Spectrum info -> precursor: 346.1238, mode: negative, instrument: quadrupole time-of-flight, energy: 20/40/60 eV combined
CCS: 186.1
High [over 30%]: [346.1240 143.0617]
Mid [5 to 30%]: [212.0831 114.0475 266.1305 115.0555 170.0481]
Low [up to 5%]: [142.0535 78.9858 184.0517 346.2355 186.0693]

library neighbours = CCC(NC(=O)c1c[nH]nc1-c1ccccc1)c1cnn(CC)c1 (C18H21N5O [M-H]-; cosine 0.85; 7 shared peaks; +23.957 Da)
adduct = [M-H]-
candidate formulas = C17H21N3O3S (+2.1 ppm), C11H23F2N3O5S (-4.5 ppm), C18H14FN7 (+4.6 ppm), C16H20F3NO4 (-9.7 ppm); 72 CHNOPSFCl formulas within 10 ppm
formula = C17H21N3O3S
precursor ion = C17H20N3O3S-
rdbe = 9
name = N-(3-methanesulfonylcyclohexyl)-3-phenyl-1H-pyrazole-4-carboxamide
smiles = CS(=O)(=O)C1CCCC(NC(=O)c2c[nH]nc2-c2ccccc2)C1
